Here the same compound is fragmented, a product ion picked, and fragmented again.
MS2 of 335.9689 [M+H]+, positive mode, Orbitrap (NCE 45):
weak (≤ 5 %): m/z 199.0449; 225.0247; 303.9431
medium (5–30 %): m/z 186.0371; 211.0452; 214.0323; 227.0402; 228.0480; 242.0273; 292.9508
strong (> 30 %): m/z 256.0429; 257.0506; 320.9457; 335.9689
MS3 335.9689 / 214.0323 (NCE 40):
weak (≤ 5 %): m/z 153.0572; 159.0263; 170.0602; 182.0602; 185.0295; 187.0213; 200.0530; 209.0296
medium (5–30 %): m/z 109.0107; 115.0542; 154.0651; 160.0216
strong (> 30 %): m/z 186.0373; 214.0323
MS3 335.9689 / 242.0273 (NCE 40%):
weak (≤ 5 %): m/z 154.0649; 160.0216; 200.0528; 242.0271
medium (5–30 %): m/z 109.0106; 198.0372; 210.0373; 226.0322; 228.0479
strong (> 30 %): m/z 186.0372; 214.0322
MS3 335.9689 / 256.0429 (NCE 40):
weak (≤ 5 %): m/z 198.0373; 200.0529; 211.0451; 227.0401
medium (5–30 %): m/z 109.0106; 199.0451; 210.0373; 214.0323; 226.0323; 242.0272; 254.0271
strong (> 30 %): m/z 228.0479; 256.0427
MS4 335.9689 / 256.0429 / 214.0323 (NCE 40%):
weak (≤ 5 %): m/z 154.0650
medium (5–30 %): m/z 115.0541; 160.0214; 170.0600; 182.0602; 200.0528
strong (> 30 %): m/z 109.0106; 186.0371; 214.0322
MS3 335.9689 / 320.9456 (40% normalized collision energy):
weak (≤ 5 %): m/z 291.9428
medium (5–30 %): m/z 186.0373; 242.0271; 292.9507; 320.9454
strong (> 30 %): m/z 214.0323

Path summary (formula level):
C14H11BrNO2S+, minus C2H3BrO gives C12H8NOS+
C14H11BrNO2S+, minus CH3Br gives C13H8NO2S+
C14H11BrNO2S+, minus BrH gives C14H10NO2S+, minus C2H2O gives C12H8NOS+
C14H11BrNO2S+, minus CH3 gives C13H8BrNO2S+
Q: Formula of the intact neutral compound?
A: C14H10BrNO2S
Q: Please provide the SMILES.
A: COc1cc(-c2nc3ccccc3s2)cc(Br)c1O
